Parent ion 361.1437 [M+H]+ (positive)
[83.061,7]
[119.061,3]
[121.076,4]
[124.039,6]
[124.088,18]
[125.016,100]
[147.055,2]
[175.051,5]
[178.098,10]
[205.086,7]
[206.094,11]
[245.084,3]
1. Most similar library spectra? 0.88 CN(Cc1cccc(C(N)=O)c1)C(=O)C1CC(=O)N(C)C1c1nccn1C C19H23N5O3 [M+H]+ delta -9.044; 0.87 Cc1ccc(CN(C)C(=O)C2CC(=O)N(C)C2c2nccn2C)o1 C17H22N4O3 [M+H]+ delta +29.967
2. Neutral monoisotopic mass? 360.1353
3. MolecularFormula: C18H21ClN4O2
4. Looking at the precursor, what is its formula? C18H22ClN4O2+
5. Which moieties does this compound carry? amide, lactam, benzene ring, imidazole, aryl chloride
6. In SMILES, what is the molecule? O=C1CC(C(=O)N(C)Cc2ccc(Cl)cc2)C(c2nccn2C)N1C
7. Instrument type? Bruker timsTOF Pro 2
8. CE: 40 eV
9. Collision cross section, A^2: 182.5
